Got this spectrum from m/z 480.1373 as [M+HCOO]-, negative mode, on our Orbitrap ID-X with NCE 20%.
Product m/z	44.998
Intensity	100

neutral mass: 435.1394
formula: C24H19F2N3O3
precursor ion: C25H20F2N3O5-
smiles: Cc1noc2nc(-c3ccc(F)cc3)cc(C(=O)N3CCOC(c4cccc(F)c4)C3)c12
